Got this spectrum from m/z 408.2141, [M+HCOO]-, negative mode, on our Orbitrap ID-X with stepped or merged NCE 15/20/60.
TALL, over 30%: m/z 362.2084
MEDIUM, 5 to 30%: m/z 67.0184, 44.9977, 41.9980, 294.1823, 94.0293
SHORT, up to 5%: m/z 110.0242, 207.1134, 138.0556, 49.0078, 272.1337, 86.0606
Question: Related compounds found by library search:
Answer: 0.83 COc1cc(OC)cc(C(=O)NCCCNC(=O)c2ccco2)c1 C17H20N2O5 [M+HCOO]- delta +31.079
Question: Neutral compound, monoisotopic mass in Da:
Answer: 363.2158
Question: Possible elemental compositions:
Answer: C19H29N3O4 (+0.2 ppm), C20H30FN3S (+4.0 ppm), C22H28F3N (-4.1 ppm); 15 CHNOPSFCl formulas within 5 ppm
Question: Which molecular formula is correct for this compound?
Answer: C19H29N3O4
Question: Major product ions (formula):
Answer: 362.2084 C19H28N3O4-; 67.0184 C4H3O-; 41.9980 CNO-
Question: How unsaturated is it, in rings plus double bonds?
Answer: 7
Question: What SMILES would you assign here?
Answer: CC(NC(=O)c1ccoc1)C(=O)NCC1(N2CCOCC2)CCCCC1
